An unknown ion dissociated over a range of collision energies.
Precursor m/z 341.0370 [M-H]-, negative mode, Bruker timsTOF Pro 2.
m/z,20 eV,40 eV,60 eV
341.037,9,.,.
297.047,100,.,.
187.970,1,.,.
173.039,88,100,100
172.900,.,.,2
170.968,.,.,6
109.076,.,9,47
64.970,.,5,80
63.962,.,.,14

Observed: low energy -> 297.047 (C13H14ClN2O2S-) base peak; high energy -> 173.039 (C6H9N2O2S-) base peak.
{"fragments": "297.047 C13H14ClN2O2S-, 173.039 C6H9N2O2S-, 109.076 C6H9N2-, 64.970 HO2S-, 63.962 O2S-", "formula": "C14H15ClN2O4S", "smiles": "c1c(S(=O)(=O)N2CCCC(C#N)C2)cc(C(=O)O)c(C)c1Cl"}
